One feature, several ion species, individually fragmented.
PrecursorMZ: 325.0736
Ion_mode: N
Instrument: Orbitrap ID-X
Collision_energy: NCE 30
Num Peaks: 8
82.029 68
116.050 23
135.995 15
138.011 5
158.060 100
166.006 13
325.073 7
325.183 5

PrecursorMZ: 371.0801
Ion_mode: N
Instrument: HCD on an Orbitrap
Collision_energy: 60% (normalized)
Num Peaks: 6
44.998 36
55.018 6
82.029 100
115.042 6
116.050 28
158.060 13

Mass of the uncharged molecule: 326.0809 from 325.0736 as [M-H]-, 326.0819 from 371.0801 as [M+HCOO]-.
formula: C18H15ClN2O2
fragments: from the [M+HCOO]- precursor, 116.050 C8H6N-, 82.029 C4H4NO-
smiles: c1(C(=O)NCc2ccc(Cl)cc2)c(-c2ccccc2)noc1C
